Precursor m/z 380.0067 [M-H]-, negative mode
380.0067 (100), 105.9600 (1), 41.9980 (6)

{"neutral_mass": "381.0141", "formula": "C16H12FNO5S2", "fragments": "41.9980 CNO-", "diagnostic_ions": "41.9980 = cyanate", "smiles": "CS(=O)(=O)c1ccc(C2=C(c3ccc(F)cc3)C(=O)NS2(=O)=O)cc1", "instrument": "Orbitrap ID-X", "collision_energy": "NCE 20%"}
